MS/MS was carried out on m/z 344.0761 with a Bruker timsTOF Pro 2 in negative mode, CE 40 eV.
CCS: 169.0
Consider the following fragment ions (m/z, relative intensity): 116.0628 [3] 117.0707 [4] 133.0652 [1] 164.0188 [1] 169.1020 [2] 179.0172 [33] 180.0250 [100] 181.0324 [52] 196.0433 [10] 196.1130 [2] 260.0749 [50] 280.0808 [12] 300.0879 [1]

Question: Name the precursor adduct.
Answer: [M-H]-
Question: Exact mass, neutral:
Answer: 345.0846
Question: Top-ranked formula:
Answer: C15H17F2NO4S
Question: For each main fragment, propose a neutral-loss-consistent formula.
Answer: 280.0808 C14H15FNO2S-, 260.0749 C14H14NO2S-, 196.0433 C9H10NO2S-, 181.0324 C9H9O2S-, 179.0172 C9H7O2S-
Question: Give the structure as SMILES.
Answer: O=C(O)C1CN(S(=O)(=O)c2ccc3c(c2)CCC3)CCC1(F)F
